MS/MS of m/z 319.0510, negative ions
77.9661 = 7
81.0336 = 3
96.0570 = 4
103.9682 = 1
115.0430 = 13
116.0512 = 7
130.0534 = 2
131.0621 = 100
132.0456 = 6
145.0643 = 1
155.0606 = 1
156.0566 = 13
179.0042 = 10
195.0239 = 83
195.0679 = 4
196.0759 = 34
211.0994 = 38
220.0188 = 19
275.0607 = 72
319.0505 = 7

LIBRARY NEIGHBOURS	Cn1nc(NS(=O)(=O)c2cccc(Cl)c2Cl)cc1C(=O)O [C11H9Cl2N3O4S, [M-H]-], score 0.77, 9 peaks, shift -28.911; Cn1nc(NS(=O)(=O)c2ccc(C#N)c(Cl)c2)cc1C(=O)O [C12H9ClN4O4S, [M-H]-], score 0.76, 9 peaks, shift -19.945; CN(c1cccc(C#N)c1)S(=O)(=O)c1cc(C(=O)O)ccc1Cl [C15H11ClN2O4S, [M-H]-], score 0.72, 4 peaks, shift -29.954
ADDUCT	[M-H]-
NEUTRAL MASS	320.0579
FORMULA	C13H12N4O4S
PRECURSOR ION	C13H11N4O4S-
SMILES	Cc1cccc(S(=O)(=O)Nc2cc(C(=O)O)n(C)n2)c1C#N
INSTRUMENT	Bruker timsTOF Pro 2
COLLISION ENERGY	20/40/60 eV combined
CCS	169.6
